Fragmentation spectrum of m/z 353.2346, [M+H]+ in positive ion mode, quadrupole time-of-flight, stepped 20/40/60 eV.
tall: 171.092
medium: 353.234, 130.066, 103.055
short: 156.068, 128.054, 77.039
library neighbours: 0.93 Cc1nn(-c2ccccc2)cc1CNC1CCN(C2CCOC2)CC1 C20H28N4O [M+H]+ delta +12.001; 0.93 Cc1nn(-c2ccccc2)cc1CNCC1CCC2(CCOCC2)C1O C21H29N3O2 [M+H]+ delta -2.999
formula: C21H28N4O
fragments: 171.092 C11H11N2+, 77.039 C6H5+
diagnostic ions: 77.039 = phenyl
rdbe: 10
smiles: Cc1nn(-c2ccccc2)cc1CN1CCCC(C(=O)NCC2CC2)C1
